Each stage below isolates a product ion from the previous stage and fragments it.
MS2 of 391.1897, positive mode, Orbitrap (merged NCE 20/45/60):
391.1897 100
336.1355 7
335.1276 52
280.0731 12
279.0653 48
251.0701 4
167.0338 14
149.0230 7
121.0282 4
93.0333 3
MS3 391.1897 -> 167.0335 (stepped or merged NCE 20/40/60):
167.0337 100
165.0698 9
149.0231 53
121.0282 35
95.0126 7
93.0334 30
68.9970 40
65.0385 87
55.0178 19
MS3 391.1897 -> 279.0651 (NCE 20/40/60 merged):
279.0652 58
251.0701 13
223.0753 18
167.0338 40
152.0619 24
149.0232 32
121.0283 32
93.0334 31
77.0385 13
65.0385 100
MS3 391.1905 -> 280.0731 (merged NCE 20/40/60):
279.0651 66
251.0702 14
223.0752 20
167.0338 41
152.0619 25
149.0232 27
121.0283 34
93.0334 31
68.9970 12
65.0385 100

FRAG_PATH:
C25H27O4+ -(C8H16)-> C17H11O4+
C25H27O4+ -(C8H15)-> C17H12O4+
- Ionization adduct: [M+H]+
- what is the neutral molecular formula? C25H26O4
- Annotated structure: O=c1cc(-c2ccc(O)c(CC=C(C)C)c2)oc2cc(O)c(CC=C(C)C)cc12
- Putative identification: Licoflavone B
